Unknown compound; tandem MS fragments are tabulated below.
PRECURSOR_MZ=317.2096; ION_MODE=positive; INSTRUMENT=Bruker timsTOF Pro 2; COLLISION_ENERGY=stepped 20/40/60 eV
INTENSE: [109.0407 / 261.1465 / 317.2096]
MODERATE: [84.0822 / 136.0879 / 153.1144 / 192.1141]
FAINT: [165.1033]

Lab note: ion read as [M+H]+, so M = 317.2096 - 1.0073 = 316.2023 Da.
16 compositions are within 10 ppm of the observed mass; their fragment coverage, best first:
C13H25FN6O2 +0.1 ppm, 100%
C14H29N4O2P -1.5 ppm, 100%
C15H29ClN4O -2.1 ppm, 100%
C16H24N6O +3.7 ppm, 100%
Tied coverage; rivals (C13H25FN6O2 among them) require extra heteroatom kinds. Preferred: C16H24N6O, +3.7 ppm, RDBE 8.
Can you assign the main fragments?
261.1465 C12H17N6O+, loss of butene (C4H8)
153.1144 C7H13N4+, loss of C9H12N2O
136.0879 C7H10N3+, loss of C9H15N3O
109.0407 C5H5N2O+, loss of C11H20N4
84.0822 C5H10N+, loss of C11H15N5O; tetrahydropyridinium (piperidine type)
The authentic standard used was 1-(1-tert-butyl-5-methyl-1H-pyrazole-3-carbonyl)-2-(1H-1,2,4-triazol-3-yl)piperidine, C16H24N6O, SMILES Cc1cc(C(=O)N2CCCCC2c2nc[nH]n2)nn1C(C)(C)C.
